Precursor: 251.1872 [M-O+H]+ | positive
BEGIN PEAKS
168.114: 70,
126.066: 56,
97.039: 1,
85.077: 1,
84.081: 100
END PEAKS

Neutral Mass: 266.1743
Formula: C13H22N4O2
Fragments: 168.114 C8H14N3O+; 126.066 C5H8N3O+; 84.081 C5H10N+
Smiles: Cc1cc(C(=O)N2CCCN(C(C)CO)CC2)[nH]n1
Instrument: Bruker timsTOF Pro 2
Collision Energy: 40 eV
Ccs: 161.0
